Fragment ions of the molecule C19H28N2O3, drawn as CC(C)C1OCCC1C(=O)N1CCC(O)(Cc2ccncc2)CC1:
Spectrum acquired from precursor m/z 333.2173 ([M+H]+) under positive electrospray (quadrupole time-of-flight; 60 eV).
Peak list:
mzs: [94.066,146.097,132.081,93.058,95.086,130.066,118.065,131.073,144.081,117.058,92.050,93.070,78.034,106.066,175.123,91.055]
intensities: [1000,561,420,190,186,167,126,112,100,88,79,47,47,45,41,39]
Collision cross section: 182.3
